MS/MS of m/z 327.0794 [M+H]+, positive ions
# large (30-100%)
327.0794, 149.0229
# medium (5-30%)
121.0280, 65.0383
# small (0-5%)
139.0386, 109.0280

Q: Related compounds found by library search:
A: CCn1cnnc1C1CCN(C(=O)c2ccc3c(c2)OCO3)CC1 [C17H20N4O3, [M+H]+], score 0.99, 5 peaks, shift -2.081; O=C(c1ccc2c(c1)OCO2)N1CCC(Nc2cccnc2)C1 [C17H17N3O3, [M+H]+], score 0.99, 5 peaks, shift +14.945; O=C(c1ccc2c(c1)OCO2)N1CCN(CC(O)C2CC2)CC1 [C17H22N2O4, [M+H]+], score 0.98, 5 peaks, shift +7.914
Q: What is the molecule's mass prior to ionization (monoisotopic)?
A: 326.0725
Q: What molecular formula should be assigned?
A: C17H14N2O3S
Q: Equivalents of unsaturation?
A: 12
Q: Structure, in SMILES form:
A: O1COc2cc(C(=O)Nc3nc4c(C)cc(C)cc4s3)ccc21
Q: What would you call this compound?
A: N-(4,6-dimethyl-1,3-benzothiazol-2-yl)-1,3-benzodioxole-5-carboxamide
Q: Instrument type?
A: Orbitrap ID-X
Q: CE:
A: merged NCE 20/30/60
